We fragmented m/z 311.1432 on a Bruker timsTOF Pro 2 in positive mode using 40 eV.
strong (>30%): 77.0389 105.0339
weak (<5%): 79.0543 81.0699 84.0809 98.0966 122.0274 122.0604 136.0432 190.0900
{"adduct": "[M+H]+", "formula": "C15H22N2O3S", "diagnostic_ions": "105.0339 = benzoyl, 84.0809 = tetrahydropyridinium (piperidine type), 77.0389 = phenyl", "smiles": "CCS(=O)(=O)N1CCCCC1CNC(=O)c1ccccc1"}
